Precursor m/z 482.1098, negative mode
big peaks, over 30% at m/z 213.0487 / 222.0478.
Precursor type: [M+HCOO]-. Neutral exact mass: 437.1122. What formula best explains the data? C22H17F2N5OS. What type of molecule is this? Benzenoids > Benzene and substituted derivatives > Phenylpropanes. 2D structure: CC(c1nc(-c2ccc(C#N)cc2)cs1)C(O)(Cn1cncn1)c1cc(F)ccc1F. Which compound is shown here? Isavuconazole. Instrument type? Orbitrap ID-X. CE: NCE 20%.
